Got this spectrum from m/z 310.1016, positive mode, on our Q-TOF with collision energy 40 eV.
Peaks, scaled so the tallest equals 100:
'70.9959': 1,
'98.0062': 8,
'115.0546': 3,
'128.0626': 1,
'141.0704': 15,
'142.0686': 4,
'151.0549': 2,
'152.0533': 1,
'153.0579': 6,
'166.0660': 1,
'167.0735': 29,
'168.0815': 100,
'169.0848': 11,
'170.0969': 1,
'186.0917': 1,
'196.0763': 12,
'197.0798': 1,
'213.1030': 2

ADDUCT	[M+H]+
FORMULA	C17H15N3OS
SMILES	Cc1ccc(-c2cncc(C(=O)NCc3cscn3)c2)cc1
